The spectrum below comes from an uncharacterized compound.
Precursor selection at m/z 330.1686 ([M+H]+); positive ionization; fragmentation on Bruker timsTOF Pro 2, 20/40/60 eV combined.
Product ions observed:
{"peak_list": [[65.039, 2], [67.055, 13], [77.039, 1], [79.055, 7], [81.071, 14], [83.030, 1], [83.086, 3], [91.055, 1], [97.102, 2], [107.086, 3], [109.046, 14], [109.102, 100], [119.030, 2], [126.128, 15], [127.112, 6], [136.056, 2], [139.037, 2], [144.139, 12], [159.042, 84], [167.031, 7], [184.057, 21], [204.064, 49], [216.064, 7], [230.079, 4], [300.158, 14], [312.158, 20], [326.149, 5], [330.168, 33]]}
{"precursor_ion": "C17H23F3NO2+", "neutral_losses": "H2O (water) to 312.158", "formula": "C17H22F3NO2", "smiles": "CC1CC(CCNC(=O)Cc2cccc(C(F)(F)F)c2)CCO1"}
